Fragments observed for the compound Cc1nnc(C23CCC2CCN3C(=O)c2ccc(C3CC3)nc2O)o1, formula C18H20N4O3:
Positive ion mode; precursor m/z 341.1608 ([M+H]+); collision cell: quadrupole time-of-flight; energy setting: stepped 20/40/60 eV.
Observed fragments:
77.0396 5
79.0551 9
96.0814 2
106.0657 10
116.0501 3
134.0606 3
162.0559 100
180.1140 5
341.1616 20
